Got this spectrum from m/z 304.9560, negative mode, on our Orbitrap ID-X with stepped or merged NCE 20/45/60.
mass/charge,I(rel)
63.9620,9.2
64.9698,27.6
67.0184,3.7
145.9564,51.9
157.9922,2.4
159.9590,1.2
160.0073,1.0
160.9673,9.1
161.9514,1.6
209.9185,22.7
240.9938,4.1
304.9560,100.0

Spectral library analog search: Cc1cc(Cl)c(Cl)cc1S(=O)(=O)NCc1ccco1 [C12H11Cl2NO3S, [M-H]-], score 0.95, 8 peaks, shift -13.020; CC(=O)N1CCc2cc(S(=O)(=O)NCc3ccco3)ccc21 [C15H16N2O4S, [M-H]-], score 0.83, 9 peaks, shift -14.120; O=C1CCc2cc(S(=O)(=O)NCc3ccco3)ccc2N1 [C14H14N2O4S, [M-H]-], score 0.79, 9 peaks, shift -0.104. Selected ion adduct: [M-H]-. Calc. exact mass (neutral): 305.9633. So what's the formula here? C10H8Cl2N2O3S. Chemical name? 5,6-dichloro-N-(furan-2-ylmethyl)pyridine-3-sulfonamide. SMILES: c1coc(CNS(=O)(=O)c2cnc(Cl)c(Cl)c2)c1.
